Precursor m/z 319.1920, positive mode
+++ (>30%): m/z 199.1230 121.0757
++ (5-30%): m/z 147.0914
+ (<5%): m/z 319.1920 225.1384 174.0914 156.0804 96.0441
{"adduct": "[M+H]+", "neutral_mass": "318.1844", "formula": "C20H22N4", "fragments": "199.1230 C13H15N2+; 147.0914 C9H11N2+; 121.0757 C7H9N2+", "groups": "benzene ring; pyridine; piperazine", "smiles": "C1CN(c2nc3cc(C)ccc3cc2C)CCN1c1ccccn1", "instrument": "Orbitrap ID-X", "collision_energy": "45% (normalized)"}
